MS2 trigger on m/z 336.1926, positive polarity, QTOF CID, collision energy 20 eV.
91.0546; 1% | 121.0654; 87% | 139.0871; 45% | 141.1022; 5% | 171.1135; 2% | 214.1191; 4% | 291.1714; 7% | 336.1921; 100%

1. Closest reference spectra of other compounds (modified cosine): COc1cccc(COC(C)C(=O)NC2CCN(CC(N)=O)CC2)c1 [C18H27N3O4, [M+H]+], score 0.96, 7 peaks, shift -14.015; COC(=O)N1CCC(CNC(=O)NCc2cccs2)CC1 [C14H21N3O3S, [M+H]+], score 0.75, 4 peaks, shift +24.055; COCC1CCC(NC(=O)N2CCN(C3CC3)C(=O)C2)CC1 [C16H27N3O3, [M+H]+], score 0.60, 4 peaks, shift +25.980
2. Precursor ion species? [M+H]+
3. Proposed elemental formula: C17H25N3O4
4. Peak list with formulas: 291.1714 C16H23N2O3+, 214.1191 C9H16N3O3+, 141.1022 C7H13N2O+, 139.0871 C7H11N2O+, 121.0654 C8H9O+
5. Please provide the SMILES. COc1cccc(COCC(=O)NC2CCN(CC(N)=O)CC2)c1
6. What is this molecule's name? N-[1-(carbamoylmethyl)piperidin-4-yl]-2-[(3-methoxyphenyl)methoxy]acetamide
